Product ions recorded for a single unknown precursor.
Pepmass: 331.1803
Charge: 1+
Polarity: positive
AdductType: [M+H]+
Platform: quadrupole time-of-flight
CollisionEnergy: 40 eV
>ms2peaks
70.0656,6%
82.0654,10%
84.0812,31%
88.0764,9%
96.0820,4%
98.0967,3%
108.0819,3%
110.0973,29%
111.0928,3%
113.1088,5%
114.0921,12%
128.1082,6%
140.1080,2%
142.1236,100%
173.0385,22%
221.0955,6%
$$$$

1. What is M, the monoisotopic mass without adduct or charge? 330.1726
2. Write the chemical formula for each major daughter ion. 142.1236 C8H16NO+, 114.0921 C6H12NO+, 110.0973 C7H12N+, 84.0812 C5H10N+, 82.0654 C5H8N+
3. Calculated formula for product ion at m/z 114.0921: C6H12NO+
4. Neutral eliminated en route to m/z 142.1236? C6H11N3O2S
5. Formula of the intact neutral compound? C14H26N4O3S
6. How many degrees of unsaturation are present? 4
7. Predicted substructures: methoxy; tertiary amine; sulfonamide; piperidine; pyrazole
8. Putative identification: N-[1-(2-methoxyethyl)piperidin-3-yl]-1,3,5-trimethyl-1H-pyrazole-4-sulfonamide
9. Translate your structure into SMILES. COCCN1CCCC(NS(=O)(=O)c2c(C)nn(C)c2C)C1
